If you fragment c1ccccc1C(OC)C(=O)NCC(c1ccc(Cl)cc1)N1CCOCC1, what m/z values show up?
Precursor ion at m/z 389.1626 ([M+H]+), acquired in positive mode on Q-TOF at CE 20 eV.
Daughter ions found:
302.0951 100 C17H17ClNO2+
227.0630 99
389.1633 38 C21H26ClN2O3+
270.0690 34 C16H13ClNO+
121.0655 10 C8H9O+
242.0741 7 C15H13ClN+
